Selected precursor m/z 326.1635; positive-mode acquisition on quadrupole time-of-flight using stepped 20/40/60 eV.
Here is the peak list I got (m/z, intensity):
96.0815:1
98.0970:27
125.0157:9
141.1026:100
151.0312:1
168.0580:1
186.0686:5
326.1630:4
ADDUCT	[M+H]+
FRAGMENTS	186.0686 C9H13ClNO+; 141.1026 C7H13N2O+; 125.0157 C7H6Cl+; 98.0970 C6H12N+
DIAGNOSTIC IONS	125.0157 = chlorobenzyl
FORMULA	C16H24ClN3O2
RDBE	6
SMILES	O=C(NCC(O)Cc1cccc(Cl)c1)NCC1CCNCC1
